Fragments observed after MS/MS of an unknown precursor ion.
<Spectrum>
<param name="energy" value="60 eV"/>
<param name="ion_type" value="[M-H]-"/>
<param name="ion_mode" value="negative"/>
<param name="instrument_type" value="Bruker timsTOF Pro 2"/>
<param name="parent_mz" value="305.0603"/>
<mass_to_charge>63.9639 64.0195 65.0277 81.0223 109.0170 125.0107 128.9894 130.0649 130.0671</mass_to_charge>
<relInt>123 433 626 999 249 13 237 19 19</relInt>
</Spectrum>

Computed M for [M-H]-: 305.0603 + 1.0073 = 306.0676
10 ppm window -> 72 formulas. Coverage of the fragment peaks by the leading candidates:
C14H14N2O4S +0.5 ppm, 100%
C11H15FN2O5S -3.2 ppm, 100%
C9H15ClN6O2S +3.3 ppm, 100%
C8H15N6O3PS +3.9 ppm, 100%
C9H14F4N2O3S +4.7 ppm, 99%
Equal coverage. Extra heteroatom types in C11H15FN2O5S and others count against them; C14H14N2O4S stands (+0.5 ppm, RDBE 9).
Annotated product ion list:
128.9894 C4H3NO2S-, loss of C10H10NO2
109.0170 C5H3NO2-, loss of C9H10NO2S
81.0223 C4H3NO-, loss of C10H10NO3S
65.0277 C4H3N-, loss of C10H10NO4S
64.0195 C4H2N-, loss of C10H11NO4S
63.9639 O2S-, loss of C14H13N2O2
Q: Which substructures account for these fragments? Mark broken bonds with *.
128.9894 *c1cc(S(*)(=O)=O)c[nH]1
109.0170 *c1c[nH]c(C(=O)O)c1
65.0277 *c1c[nH]c(*)c1
64.0195 *c1c[nH]c(*)c1
Pretty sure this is Cc1cccc2c1CCN2S(=O)(=O)c1c[nH]c(C(=O)O)c1 - formula checks out as C14H14N2O4S.
